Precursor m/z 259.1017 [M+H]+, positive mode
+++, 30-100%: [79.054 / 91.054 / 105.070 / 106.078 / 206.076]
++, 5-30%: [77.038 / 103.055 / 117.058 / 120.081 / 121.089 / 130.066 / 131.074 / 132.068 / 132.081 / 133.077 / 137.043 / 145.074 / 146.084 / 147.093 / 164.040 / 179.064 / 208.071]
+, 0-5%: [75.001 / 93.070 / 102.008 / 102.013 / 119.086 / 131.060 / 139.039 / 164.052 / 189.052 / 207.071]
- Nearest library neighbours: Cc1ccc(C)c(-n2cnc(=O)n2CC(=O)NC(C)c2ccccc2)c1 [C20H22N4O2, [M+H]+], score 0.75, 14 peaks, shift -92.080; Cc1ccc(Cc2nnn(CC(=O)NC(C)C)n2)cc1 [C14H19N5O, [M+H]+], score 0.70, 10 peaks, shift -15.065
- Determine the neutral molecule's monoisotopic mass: 258.0939
- Which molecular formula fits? C13H14N4S
- what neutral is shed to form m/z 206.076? C3H3N
- Notes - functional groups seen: nitrile, thioether, benzene ring
- Elucidated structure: Cc1ccc(C)c(-n2cnnc2SCCC#N)c1
- Name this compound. 3-{[4-(2,5-dimethylphenyl)-4H-1,2,4-triazol-3-yl]sulfanyl}propanenitrile
- Which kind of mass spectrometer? Bruker timsTOF Pro 2
- Energy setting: 40 eV
- CCS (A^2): 155.0
